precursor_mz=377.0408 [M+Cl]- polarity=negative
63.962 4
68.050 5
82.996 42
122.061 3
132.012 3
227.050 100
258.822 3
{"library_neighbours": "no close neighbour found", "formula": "C14H18N2O4S2", "smiles": "Cc1noc(C)c1S(=O)(=O)NC1(c2cccs2)CCOCC1", "instrument": "Orbitrap ID-X", "collision_energy": "60% (normalized)"}
